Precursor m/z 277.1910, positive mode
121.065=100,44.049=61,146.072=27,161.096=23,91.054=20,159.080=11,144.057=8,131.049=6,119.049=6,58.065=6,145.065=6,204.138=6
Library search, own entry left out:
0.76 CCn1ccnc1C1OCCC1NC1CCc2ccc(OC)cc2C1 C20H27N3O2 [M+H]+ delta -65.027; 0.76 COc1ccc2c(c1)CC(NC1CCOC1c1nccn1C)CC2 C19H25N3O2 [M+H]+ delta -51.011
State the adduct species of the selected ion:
[M+H]+
Q: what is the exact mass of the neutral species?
276.1838
Candidate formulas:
C16H24N2O2 (-0.2 ppm), C11H25ClN6 (+2.9 ppm), C13H25FN2O3 (-4.3 ppm); 4 CHNOPSFCl formulas within 5 ppm
So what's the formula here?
C16H24N2O2
Proposed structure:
CN1CCCC(CNC(C)=O)C1c1ccc(OC)cc1
Which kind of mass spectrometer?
Orbitrap ID-X
Which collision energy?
60% (normalized)
